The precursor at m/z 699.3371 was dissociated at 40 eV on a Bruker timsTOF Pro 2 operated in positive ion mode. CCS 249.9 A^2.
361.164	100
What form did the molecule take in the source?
[2M+Na]+
Give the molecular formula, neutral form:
C19H22N4O2
Elemental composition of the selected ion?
C38H44N8NaO4+
